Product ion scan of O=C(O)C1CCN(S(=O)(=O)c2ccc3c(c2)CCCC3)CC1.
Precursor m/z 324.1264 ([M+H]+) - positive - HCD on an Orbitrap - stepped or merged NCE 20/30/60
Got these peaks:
56.049 : 7 (C3H6N+) | 82.065 : 18 (C5H8N+) | 84.080 : 10 (C5H10N+) | 91.054 : 87 (C7H7+) | 112.075 : 34 (C6H10NO+) | 116.062 : 18 (C9H8+) | 128.070 : 8 (C6H10NO2+) | 129.070 : 22 (C10H9+) | 131.085 : 24 (C10H11+) | 149.096 : 41 | 195.047 : 73 (C10H11O2S+) | 224.074 : 51 (C11H14NO2S+) | 278.121 : 100 (C15H20NO2S+) | 306.116 : 64 (C16H20NO3S+) | 324.126 : 46 (C16H22NO4S+)
